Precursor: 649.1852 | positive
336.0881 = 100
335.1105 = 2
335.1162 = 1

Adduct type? [2M+Na]+
Chemical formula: C14H19NO5S
Can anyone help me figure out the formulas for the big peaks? 336.0881 C14H19NNaO5S+
Which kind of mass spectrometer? Bruker timsTOF Pro 2
Which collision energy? 20 eV
CCS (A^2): 206.0
